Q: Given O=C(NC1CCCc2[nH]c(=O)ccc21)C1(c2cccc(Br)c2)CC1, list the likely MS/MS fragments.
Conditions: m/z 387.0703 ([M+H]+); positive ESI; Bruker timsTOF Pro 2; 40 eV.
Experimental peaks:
#|m/z|rel_int %|Annotation
1|103.0547|7|
2|116.0623|3|C9H8+
3|130.0658|16|C9H8N+
4|131.0498|6|C9H7O+
5|148.0765|100|C9H10NO+
6|168.9656|3|C7H6Br+
7|240.0027|2|C10H11BrNO+
8|387.0714|5|C19H20BrN2O2+
